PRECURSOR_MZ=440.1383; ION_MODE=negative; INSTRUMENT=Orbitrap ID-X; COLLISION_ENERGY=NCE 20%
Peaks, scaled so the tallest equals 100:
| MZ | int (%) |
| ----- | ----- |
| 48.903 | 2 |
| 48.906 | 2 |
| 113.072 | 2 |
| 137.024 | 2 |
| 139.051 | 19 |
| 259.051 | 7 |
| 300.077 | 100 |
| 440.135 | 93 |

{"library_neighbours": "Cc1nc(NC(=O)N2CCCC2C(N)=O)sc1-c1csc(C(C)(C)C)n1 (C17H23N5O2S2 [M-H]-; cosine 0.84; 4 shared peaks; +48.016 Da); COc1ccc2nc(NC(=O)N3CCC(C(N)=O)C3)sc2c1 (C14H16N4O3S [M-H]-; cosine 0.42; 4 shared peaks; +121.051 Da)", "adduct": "[M-H]-", "neutral_mass": "441.1446", "formula": "C19H22F3N5O2S", "fragments": "139.051 C6H7N2O2-", "name": "alpelisib", "smiles": "Cc1nc(NC(=O)N2CCCC2C(N)=O)sc1-c1ccnc(C(C)(C)C(F)(F)F)c1"}
